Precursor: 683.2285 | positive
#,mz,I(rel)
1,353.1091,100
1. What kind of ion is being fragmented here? [2M+Na]+
2. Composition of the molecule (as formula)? C15H17F3N2O3
3. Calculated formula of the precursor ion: C30H34F6N4NaO6+
4. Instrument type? Bruker timsTOF Pro 2
5. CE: 20 eV
6. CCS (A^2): 247.6
